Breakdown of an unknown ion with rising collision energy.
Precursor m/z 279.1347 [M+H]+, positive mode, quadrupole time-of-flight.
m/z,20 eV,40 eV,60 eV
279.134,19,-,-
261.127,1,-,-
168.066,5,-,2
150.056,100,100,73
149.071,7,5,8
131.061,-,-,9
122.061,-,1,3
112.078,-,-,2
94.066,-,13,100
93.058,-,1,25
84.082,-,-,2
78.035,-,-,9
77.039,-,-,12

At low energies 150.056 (C8H8NO2+) dominates the spectrum; 94.066 (C6H8N+) does so at high energies.
Q: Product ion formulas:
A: 150.056 C8H8NO2+, 94.066 C6H8N+, 93.058 C6H7N+, 77.039 C6H5+
Q: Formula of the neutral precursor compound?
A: C14H18N2O4
Q: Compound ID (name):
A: (1S,3R)-3-(4,6-dimethyl-2-oxo-1,2-dihydropyridine-3-amido)cyclopentane-1-carboxylic acid
Q: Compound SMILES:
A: Cc1cc(C)c(C(=O)NC2CCC(C(=O)O)C2)c(=O)[nH]1
